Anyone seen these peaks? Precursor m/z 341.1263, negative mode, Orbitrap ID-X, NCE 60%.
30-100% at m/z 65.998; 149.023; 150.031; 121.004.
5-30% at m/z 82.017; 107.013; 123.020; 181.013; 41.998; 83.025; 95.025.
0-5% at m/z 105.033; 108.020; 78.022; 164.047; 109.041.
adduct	[M-H]-
formula	C17H18N4O4
groups	amide; benzene ring; pyrimidine
smiles	O=C(Cn1cnc2onc(C)c2c1=O)NCc1ccc(OCC)cc1
name	N-[(4-ETHOXYPHENYL)METHYL]-2-{3-METHYL-4-OXO-4H,5H-[1,2]OXAZOLO[5,4-D]PYRIMIDIN-5-YL}ACETAMIDE
